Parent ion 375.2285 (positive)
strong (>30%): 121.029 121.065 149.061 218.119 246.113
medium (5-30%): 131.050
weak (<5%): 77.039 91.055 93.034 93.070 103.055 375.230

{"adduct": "[M+H]+", "neutral_mass": "374.2206", "candidate_formulas": "C16H33F3N2O2S (-0.7 ppm), C21H30N2O4 (+1.8 ppm), C11H29ClF2N10 (-5.6 ppm); 42 CHNOPSFCl formulas within 10 ppm", "formula": "C21H30N2O4", "fragments": "246.113 C14H16NO3+; 218.119 C13H16NO2+; 149.061 C9H9O2+; 131.050 C9H7O+; 121.065 C8H9O+; 121.029 C7H5O2+; 103.055 C8H7+; 93.034 C6H5O+", "rdbe": "8", "smiles": "CCOc1ccccc1C(=O)N1CCCC1C(=O)N1CCCC(OC)CC1", "instrument": "Bruker timsTOF Pro 2", "collision_energy": "20/40/60 eV combined", "ccs": "187.2"}
